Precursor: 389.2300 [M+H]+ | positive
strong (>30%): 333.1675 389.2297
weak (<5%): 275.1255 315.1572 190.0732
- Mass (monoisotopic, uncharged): 388.2223
- Neutral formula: C19H28N6O3
- Precursor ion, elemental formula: C19H29N6O3+
- Does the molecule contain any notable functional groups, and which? amide; morpholine; pyrazole
- Exam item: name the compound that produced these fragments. 1-tert-butyl-N-{1-[2-(2,6-dimethylmorpholin-4-yl)-2-oxoethyl]-1H-pyrazol-4-yl}-1H-pyrazole-4-carboxamide
- Structure, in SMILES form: CC1CN(C(=O)Cn2cc(NC(=O)c3cnn(C(C)(C)C)c3)cn2)CC(C)O1
- Instrument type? Bruker timsTOF Pro 2
- Which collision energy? 20 eV
- CCS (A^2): 213.0
